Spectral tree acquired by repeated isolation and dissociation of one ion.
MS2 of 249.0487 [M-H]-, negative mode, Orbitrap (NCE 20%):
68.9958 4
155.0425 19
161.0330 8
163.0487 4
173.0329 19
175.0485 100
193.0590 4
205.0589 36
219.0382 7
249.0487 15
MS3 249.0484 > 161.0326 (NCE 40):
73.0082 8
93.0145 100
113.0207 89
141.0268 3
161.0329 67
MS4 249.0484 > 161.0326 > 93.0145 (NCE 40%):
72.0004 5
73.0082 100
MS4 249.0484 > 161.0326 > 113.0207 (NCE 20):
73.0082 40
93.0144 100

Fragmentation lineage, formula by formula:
C9H8F3N2O3- -(C3H4O3)-> C6H4F3N2- -(FHN2)-> C6H3F2-
- Write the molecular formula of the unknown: C9H9F3N2O3
- Structure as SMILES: O=C(O)Cn1nc(C(F)(F)F)c2c1CCOC2
